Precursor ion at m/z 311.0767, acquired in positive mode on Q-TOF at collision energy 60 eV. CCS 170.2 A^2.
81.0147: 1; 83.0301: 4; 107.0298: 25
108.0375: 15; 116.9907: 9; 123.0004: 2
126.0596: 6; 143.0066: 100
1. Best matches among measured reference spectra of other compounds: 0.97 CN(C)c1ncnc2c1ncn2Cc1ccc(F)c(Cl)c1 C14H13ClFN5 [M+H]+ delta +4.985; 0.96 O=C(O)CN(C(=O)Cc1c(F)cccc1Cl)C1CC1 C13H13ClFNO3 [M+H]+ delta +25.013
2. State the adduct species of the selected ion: [M+H]+
3. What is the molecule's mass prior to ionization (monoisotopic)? 310.0684
4. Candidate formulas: C10H11ClN8O2 (+0.2 ppm), C12H16F2O5S (+2.5 ppm), C15H13ClF2N2O (+3.1 ppm), C7H17ClF2N4O3S (+5.3 ppm), C12H13F3O6 (+9.7 ppm); 66 CHNOPSFCl formulas within 10 ppm
5. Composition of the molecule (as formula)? C15H13ClF2N2O
6. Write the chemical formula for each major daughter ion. 108.0375 C7H5F+
7. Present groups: amide, aniline nitrogen, benzene ring, aryl fluoride, aryl chloride
8. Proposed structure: CC(=O)Nc1cc(NCc2ccc(Cl)cc2F)ccc1F
